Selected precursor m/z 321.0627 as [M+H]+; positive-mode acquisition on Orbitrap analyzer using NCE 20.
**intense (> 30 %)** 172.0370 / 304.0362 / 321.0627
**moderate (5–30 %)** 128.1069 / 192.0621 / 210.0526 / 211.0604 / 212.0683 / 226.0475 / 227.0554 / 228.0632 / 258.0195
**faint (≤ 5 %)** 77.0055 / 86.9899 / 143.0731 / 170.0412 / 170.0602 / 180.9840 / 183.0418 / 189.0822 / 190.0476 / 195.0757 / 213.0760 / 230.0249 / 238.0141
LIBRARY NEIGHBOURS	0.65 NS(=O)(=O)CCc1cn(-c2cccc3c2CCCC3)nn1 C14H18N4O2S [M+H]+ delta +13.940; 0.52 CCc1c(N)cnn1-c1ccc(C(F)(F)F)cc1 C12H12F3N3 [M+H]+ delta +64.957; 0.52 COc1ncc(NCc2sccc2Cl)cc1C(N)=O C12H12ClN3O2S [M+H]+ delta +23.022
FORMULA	C11H11F3N4O2S
GROUPS	sulfonamide, benzene ring, trifluoromethyl
SMILES	NS(=O)(=O)CCc1cn(-c2ccccc2C(F)(F)F)nn1
